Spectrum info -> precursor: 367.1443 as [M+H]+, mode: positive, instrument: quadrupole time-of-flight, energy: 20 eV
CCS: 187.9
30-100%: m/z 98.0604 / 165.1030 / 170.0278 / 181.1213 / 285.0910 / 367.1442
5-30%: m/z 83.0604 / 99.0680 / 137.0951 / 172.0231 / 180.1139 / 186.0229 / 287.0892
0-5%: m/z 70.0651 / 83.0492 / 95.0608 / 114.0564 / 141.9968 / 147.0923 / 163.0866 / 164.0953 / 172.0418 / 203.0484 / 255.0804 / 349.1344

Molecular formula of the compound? C16H22N4O4S
SMILES: CCOc1ccc(S(=O)(=O)NC2CCCOC2c2cnn(C)c2)cn1
Any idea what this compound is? 6-ethoxy-N-[(2R,3S)-2-(1-methyl-1H-pyrazol-4-yl)oxan-3-yl]pyridine-3-sulfonamide
